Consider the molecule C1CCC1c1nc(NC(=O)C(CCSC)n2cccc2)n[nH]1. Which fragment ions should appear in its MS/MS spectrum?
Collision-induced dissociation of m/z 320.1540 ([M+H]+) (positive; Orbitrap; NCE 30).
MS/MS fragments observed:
61.011 | 9 = C2H5S+
106.065 | 100 = C7H8N+
124.075 | 4 = C7H10NO+
139.098 | 11 = C6H11N4+
154.068 | 22 = C8H12NS+
165.077 | 3 = C7H9N4O+
177.113 | 3 = C9H13N4+
216.124 | 3 = C11H14N5+
225.117 | 2 = C10H17N4S+
244.119 | 5 = C12H14N5O+
272.150 | 19 = C14H18N5O+
320.154 | 4 = C15H22N5OS+
